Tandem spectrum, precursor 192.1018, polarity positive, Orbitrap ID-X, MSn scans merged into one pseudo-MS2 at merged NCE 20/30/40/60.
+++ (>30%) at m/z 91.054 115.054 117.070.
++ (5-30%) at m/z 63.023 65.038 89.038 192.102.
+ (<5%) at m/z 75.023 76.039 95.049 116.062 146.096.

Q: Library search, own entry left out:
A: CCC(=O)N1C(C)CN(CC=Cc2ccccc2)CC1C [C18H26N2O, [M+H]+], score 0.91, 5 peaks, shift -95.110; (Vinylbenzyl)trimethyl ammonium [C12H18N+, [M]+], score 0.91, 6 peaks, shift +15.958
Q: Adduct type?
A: [M+H]+
Q: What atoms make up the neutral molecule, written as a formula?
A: C11H13NO2
Q: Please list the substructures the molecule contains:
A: carboxylic acid, secondary amine, benzene ring
Q: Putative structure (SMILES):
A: O=C(O)CNC1Cc2ccccc2C1
